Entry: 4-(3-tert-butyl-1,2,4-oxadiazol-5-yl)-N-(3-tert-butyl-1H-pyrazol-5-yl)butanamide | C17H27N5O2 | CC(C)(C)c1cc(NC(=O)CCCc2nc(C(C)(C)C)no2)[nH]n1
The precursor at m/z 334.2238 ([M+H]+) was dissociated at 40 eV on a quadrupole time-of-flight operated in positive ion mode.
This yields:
84.056 [14%];
111.056 [3%];
139.051 [6%];
140.119 [100%];
152.082 [3%];
176.093 [3%];
176.119 [21%];
180.077 [2%];
190.134 [3%];
194.129 [6%];
208.144 [7%];
236.139 [4%]
CCS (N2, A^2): 186.8
